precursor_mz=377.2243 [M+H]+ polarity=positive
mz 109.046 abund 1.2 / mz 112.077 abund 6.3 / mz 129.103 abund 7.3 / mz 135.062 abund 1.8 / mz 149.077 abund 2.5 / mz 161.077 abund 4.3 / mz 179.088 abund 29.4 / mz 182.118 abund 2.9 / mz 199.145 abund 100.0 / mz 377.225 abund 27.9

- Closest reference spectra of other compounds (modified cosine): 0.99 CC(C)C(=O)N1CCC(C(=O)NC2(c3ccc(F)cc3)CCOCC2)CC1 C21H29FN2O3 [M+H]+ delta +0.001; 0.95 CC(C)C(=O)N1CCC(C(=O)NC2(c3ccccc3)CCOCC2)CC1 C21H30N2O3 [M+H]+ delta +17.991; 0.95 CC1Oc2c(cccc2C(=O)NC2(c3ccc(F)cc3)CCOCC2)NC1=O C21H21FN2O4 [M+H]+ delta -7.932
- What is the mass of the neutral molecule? 376.2162
- Identify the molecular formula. C21H29FN2O3
- Exercise: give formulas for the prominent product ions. 199.145 C10H19N2O2+, 179.088 C11H12FO+, 129.103 C6H13N2O+
- Degree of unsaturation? 8
- SMILES: CC(C)C(=O)N1CCC(C(=O)NC2(c3cccc(F)c3)CCOCC2)CC1
- Which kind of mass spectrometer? Bruker timsTOF Pro 2
- CE: 20 eV
- CCS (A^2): 185.9
